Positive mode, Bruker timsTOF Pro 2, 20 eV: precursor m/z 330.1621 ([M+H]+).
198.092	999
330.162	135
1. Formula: C18H20FN3O2
2. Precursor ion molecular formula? C18H21FN3O2+
3. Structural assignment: NC(=O)C1CC(F)CN1Cc1ccccc1OCc1ccccn1
